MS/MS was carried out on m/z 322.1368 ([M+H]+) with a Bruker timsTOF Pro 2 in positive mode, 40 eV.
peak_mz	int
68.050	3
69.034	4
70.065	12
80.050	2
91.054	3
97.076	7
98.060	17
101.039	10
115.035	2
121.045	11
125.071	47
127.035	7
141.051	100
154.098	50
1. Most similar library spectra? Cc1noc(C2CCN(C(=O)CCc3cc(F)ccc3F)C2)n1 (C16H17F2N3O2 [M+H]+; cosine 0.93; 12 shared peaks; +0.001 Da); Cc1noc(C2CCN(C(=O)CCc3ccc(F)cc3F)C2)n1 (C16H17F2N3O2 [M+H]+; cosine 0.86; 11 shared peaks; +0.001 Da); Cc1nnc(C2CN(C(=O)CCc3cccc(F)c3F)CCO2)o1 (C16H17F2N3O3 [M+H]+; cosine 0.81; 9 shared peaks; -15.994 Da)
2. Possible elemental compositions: C16H17F2N3O2 (+2.0 ppm), C13H24ClN3O2S (+5.4 ppm), C19H16FN3O (+5.6 ppm); 41 CHNOPSFCl formulas within 10 ppm
3. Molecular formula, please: C16H17F2N3O2
4. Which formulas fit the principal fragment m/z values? 154.098 C7H12N3O+; 141.051 C8H7F2+; 125.071 C6H9N2O+
5. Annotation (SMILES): c1(F)cccc(CCC(=O)N2CCC(c3nc(C)no3)C2)c1F
